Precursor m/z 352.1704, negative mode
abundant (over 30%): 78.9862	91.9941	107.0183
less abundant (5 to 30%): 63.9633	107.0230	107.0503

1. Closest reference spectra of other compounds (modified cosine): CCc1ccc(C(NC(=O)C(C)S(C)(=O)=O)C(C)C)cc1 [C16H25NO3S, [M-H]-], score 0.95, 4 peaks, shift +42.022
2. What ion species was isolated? [M-H]-
3. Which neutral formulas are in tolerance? C17H27N3O3S (+1.0 ppm), C10H21F6N7 (+4.0 ppm), C19H28ClNO3 (+5.4 ppm), C17H27F4NS (-6.7 ppm), C14H31N3O3S2 (-8.5 ppm); 42 CHNOPSFCl formulas within 10 ppm
4. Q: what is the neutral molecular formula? C17H27N3O3S
5. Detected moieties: amide, sulfone, tertiary amine, aniline nitrogen, benzene ring, piperazine
6. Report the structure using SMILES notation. CC(CN1CCN(c2ccccc2)CC1)NC(=O)C(C)S(C)(=O)=O
7. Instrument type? Bruker timsTOF Pro 2
8. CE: 60 eV
9. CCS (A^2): 189.9
